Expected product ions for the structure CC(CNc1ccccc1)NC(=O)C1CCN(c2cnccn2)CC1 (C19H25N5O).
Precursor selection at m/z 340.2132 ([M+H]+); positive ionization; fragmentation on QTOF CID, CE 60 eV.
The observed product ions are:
  moz:79.0304; i:18; assignment:C4H3N2+
  moz:81.0460; i:20; assignment:C4H5N2+
  moz:93.0586; i:29; assignment:C6H7N+
  moz:94.0657; i:17; assignment:C6H8N+
  moz:96.0565; i:7; assignment:C4H6N3+
  moz:106.0660; i:7; assignment:C7H8N+
  moz:107.0615; i:8; assignment:C6H7N2+
  moz:108.0568; i:100; assignment:C5H6N3+
  moz:109.0770; i:8; assignment:C6H9N2+
  moz:118.0661; i:17; assignment:C8H8N+
  moz:145.0765; i:13; assignment:C9H9N2+
  moz:146.0719; i:7; assignment:C8H8N3+
  moz:157.0641; i:10
  moz:160.0876; i:26; assignment:C9H10N3+
  moz:162.1033; i:24; assignment:C9H12N3+
  moz:171.0800; i:17
  moz:172.0877; i:35; assignment:C10H10N3+
  moz:188.1059; i:9
  moz:189.1143; i:36; assignment:C10H13N4+
